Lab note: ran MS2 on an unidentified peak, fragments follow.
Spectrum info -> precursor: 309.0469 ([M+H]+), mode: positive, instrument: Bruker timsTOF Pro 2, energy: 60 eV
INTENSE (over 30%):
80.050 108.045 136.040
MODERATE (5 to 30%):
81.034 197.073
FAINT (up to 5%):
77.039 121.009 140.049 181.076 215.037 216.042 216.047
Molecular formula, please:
C14H13ClN2O2S
Structure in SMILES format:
CSc1ccc(NC(=O)c2ccc(C)[nH]c2=O)cc1Cl
Common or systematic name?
N-[3-chloro-4-(methylsulfanyl)phenyl]-6-methyl-2-oxo-1,2-dihydropyridine-3-carboxamide
